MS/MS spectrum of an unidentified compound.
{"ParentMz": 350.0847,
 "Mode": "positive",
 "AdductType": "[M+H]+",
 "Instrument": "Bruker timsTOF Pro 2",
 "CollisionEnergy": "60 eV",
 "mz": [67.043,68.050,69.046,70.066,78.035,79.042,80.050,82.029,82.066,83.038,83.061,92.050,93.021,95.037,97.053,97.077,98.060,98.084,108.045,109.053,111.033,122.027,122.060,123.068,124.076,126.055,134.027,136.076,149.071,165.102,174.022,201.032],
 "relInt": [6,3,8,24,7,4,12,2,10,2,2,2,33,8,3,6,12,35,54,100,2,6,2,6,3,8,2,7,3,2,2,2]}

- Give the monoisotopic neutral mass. 349.0766
- What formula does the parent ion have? C12H20N3O5S2+
- Molecular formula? C12H19N3O5S2
- Rings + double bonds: 5
- Present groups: methoxy; sulfonamide; pyridine
- In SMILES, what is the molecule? COc1cncc(S(=O)(=O)N2CCCN(S(C)(=O)=O)CC2)c1
- What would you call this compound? 1-methanesulfonyl-4-[(5-methoxypyridin-3-yl)sulfonyl]-1,4-diazepane
